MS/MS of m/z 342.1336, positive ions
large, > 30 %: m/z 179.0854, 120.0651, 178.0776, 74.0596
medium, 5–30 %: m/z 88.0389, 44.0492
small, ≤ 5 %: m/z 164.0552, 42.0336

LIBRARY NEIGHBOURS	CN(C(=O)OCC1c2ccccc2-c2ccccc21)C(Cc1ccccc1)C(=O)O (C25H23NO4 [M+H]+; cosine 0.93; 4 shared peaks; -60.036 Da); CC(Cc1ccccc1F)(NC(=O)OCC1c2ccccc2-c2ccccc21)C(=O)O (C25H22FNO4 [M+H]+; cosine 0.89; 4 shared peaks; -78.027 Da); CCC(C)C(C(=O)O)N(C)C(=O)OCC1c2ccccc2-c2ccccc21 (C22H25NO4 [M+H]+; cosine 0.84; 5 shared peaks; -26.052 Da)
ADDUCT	[M+H]+
NEUTRAL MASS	341.1263
FORMULA	C19H19NO5
RDBE	11
SMILES	COCC(NC(=O)OCC1c2ccccc2-c2ccccc21)C(=O)O
NAME	Fmoc-O-methyl-D-Ser
INSTRUMENT	Orbitrap ID-X
COLLISION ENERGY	stepped or merged NCE 15/20/60
